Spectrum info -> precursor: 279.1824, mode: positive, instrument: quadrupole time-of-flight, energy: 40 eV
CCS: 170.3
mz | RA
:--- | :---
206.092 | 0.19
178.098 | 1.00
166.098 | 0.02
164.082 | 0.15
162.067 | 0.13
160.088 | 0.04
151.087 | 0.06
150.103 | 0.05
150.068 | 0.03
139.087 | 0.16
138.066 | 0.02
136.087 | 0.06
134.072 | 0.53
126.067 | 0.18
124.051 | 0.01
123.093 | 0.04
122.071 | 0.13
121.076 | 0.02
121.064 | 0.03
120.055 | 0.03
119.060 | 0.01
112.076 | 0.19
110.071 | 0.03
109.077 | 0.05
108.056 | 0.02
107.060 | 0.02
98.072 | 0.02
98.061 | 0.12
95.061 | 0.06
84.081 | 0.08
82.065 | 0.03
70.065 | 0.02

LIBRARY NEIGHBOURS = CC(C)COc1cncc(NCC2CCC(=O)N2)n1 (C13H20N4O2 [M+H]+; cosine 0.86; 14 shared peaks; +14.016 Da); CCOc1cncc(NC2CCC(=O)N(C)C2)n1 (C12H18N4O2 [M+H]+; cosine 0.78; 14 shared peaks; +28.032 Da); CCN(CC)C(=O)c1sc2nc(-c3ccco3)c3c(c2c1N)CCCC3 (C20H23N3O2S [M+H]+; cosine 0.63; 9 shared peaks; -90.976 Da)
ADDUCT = [M+H]+
CANDIDATE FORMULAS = C11H23FN4O3 (-1.1 ppm), C12H27N2O3P (-2.9 ppm), C14H22N4O2 (+3.0 ppm), C14H30OS2 (+4.7 ppm), C9H20F2N8 (-10.0 ppm); 9 CHNOPSFCl formulas within 10 ppm
FORMULA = C14H22N4O2
FRAGMENTS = 178.098 C9H12N3O+; 134.072 C7H8N3+; 112.076 C6H10NO+
RDBE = 6
SMILES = CC(C)COc1cncc(NC2CCC(=O)N(C)C2)n1
